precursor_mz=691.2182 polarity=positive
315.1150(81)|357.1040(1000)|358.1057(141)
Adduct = [2M+Na]+
Neutral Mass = 334.1151
Formula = C17H19FN2O2S
Instrument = Bruker timsTOF Pro 2
Collision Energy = 40 eV
Ccs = 246.9
